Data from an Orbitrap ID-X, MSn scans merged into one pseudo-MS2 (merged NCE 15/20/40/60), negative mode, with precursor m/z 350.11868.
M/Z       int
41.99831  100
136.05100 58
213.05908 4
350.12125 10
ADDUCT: [M-H]-
CANDIDATE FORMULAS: C24H17NO2 (+0.1 ppm), C16H19ClFN5O (-0.7 ppm), C13H22FN3O5S (-1.3 ppm), C15H23ClFNO5 (+3.1 ppm); 38 CHNOPSFCl formulas within 5 ppm
FORMULA: C16H19ClFN5O
DIAGNOSTIC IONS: 41.99831 = cyanate
GROUPS: aniline nitrogen; urea; benzene ring; piperazine; pyrazole; aryl fluoride; aryl chloride
SMILES: Cc1cc(CNC(=O)N2CCN(c3ccc(F)cc3Cl)CC2)n[nH]1
NAME: 4-(2-chloro-4-fluorophenyl)-N-[(3-methyl-1H-pyrazol-5-yl)methyl]piperazine-1-carboxamide
